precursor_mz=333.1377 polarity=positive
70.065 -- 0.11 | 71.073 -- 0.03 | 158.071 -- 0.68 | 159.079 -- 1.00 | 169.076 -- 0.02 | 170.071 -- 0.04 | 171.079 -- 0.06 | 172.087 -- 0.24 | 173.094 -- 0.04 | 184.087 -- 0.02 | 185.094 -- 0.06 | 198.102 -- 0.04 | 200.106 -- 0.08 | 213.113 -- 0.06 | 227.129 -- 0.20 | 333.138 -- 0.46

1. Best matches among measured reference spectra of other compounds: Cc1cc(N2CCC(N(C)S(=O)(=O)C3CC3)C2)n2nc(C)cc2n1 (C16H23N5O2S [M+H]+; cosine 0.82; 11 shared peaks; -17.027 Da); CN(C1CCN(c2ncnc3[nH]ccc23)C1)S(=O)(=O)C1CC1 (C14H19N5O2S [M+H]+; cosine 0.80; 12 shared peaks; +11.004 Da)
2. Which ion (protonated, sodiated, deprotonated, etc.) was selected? [M+H]+
3. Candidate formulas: C16H20N4O2S (-0.8 ppm), C11H21ClN8S (+1.8 ppm), C13H18F2N4O4 (+2.4 ppm), C11H23F3N4S2 (-3.6 ppm), C13H27ClFO4P (-4.6 ppm); 30 CHNOPSFCl formulas within 5 ppm
4. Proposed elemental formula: C16H20N4O2S
5. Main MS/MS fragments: 227.129 C13H15N4+, 213.113 C12H13N4+, 200.106 C11H12N4+, 185.094 C11H11N3+, 172.087 C10H10N3+, 159.079 C9H9N3+, 158.071 C9H8N3+, 70.065 C4H8N+
6. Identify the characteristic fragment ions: 70.065 = pyrrolinium (proline/pyrrolidine immonium)
7. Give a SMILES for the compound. CN(C1CCN(c2ncnc3ccccc23)C1)S(=O)(=O)C1CC1
8. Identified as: N-methyl-N-[1-(quinazolin-4-yl)pyrrolidin-3-yl]cyclopropanesulfonamide
9. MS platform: Orbitrap ID-X
10. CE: NCE 45%
